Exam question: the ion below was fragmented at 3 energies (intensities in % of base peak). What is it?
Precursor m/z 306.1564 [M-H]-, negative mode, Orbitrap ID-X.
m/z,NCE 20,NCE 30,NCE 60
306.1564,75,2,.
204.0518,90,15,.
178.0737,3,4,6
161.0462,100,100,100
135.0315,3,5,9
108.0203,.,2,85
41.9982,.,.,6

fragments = 204.0518 C8H6N5O2-; 161.0462 C7H5N4O-
formula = C14H21N5O3
smiles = CC(C)CC(C)OC(=O)NC(C)c1nnc2c(=O)[nH]ccn12
